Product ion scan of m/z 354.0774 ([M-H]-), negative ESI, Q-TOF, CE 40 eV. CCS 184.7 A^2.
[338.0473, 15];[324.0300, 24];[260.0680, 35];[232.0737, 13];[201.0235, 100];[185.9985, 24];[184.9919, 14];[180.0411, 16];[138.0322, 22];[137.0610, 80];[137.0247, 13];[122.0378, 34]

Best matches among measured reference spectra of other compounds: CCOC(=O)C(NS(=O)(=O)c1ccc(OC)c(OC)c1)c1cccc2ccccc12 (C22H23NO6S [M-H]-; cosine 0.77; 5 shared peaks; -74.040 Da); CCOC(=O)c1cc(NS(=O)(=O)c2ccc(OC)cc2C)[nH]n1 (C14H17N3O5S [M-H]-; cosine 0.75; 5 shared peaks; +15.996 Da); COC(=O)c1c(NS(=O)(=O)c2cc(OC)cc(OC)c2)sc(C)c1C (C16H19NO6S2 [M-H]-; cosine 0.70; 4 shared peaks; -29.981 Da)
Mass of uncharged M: 355.0838
Write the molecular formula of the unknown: C14H17N3O6S
Unsaturation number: 8
What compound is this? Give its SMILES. CCOC(=O)c1cc(NS(=O)(=O)c2ccc(OC)c(OC)c2)[nH]n1
